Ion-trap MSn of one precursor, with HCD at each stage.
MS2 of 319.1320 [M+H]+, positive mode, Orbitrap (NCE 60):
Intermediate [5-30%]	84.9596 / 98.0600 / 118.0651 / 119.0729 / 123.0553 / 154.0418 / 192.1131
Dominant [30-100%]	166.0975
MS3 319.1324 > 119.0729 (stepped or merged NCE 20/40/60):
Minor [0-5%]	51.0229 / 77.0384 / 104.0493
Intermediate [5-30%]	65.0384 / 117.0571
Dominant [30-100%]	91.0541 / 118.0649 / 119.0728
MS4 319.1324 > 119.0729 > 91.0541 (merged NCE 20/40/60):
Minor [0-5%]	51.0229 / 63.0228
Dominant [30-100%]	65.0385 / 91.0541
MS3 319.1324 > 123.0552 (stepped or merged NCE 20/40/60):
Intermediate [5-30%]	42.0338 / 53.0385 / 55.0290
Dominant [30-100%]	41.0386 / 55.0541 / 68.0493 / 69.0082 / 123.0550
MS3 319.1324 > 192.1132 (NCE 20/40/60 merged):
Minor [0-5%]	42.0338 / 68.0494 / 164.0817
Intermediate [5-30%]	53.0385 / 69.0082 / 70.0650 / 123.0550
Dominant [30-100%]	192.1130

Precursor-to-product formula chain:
C16H20ClN4O+ -(C8H11ClN3O)-> C8H9N+ -(CH2N)-> C7H7+
C16H20ClN4O+ -(C10H13ClN2)-> C6H7N2O+
C16H20ClN4O+ -(C6H6ClN)-> C10H14N3O+
FORMULA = C16H19ClN4O
SMILES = Cc1[nH]c(N2CCN(c3cccc(Cl)c3)CC2)nc(=O)c1C
